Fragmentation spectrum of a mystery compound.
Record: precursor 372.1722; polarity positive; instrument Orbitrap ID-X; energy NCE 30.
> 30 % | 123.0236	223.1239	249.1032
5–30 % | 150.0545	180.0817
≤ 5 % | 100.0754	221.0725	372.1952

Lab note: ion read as [M+H]+, so M = 372.1722 - 1.0073 = 371.1649 Da.
Elemental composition C20H22FN3O3 (+1.1 ppm, RDBE 11), picked from 35 formulas within 5 ppm.
Main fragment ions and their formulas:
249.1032 C13H14FN2O2+, loss of C7H9NO
223.1239 C12H16FN2O+, loss of C8H7NO2
221.0725 C11H10FN2O2+, loss of C9H13NO
180.0817 C10H11FNO+, loss of C10H12N2O2
150.0545 C8H8NO2+, loss of C12H15FN2O
123.0236 C7H4FO+, loss of C13H19N3O2
100.0754 C5H10NO+, loss of C15H13FN2O2
Best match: COc1ccccc1NC(=O)N1CCCN(C(=O)c2cccc(F)c2)CC1 [C20H22FN3O3]
